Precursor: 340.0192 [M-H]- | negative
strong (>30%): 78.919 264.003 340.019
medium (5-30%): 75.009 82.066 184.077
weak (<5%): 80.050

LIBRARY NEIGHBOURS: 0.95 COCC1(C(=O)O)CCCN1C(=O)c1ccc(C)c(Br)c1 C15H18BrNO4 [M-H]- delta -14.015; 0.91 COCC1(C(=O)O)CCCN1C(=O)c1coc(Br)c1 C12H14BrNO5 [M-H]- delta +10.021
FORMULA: C14H16BrNO4
PRECURSOR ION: C14H15BrNO4-
FRAGMENTS: 264.003 C12H11BrNO-; 184.077 C12H10NO-; 78.919 Br-
SMILES: COCC1(C(=O)O)CCCN1C(=O)c1cccc(Br)c1
NAME: 1-(3-bromobenzoyl)-2-(methoxymethyl)pyrrolidine-2-carboxylic acid
INSTRUMENT: Bruker timsTOF Pro 2
COLLISION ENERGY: 20 eV
CCS: 167.2
